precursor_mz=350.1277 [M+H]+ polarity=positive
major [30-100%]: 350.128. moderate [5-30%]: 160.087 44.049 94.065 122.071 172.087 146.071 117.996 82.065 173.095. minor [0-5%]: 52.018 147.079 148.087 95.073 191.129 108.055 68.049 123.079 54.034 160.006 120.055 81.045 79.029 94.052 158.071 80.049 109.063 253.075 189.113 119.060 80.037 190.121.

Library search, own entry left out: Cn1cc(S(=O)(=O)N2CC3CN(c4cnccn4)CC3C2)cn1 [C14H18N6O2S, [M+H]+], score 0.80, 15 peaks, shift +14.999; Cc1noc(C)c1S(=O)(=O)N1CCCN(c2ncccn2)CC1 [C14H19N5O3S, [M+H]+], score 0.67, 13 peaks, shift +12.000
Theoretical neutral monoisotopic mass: 349.1209
Which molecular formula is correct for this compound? C15H19N5O3S
Structural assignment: Cc1noc(C)c1S(=O)(=O)N1CC2CN(c3cnccn3)CC2C1
Instrument: Orbitrap ID-X, MSn scans merged into one pseudo-MS2
Collision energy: merged NCE 20/40/45/60
